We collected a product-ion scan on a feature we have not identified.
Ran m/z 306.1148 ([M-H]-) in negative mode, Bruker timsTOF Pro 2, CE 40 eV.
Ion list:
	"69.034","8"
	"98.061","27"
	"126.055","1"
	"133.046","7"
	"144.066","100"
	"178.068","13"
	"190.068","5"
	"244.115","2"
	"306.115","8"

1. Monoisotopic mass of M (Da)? 307.1220
2. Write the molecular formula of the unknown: C16H18FNO4
3. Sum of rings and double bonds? 8
4. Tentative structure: O=C(C1CCc2cc(F)ccc21)N1CCC(O)(C(=O)O)CC1
